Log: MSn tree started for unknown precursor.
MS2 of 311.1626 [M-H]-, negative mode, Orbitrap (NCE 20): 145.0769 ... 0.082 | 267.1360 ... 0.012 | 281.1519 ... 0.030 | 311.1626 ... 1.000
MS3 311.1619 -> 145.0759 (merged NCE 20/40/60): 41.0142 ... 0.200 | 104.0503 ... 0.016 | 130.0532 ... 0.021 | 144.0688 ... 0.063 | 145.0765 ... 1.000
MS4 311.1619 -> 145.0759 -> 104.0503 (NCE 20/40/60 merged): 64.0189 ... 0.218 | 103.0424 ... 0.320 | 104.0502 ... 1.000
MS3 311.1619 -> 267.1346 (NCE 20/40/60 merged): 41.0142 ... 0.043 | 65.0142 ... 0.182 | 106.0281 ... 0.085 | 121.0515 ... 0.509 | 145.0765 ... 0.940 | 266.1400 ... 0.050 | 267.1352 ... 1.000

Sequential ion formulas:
C16H19N6O- -(C2H4O)-> C14H15N6-
{"formula": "C16H20N6O", "smiles": "Cc1cc(C)cc(Nc2nc(NCCO)c3cnn(C)c3n2)c1", "name": "2-((6-((3,5-dimethylphenyl)amino)-1-methyl-1H-pyrazolo[3,4-d]pyrimidin-4-yl)amino)ethanol"}
